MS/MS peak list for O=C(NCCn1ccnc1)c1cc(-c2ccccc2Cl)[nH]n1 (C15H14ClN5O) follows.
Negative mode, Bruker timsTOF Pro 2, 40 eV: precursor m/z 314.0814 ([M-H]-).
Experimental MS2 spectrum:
{"mz": [65.015, 67.031, 141.045, 177.022, 202.019, 216.034, 246.039, 246.046], "int": [7, 100, 6, 72, 6, 10, 2, 5]}
CCS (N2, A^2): 178.8
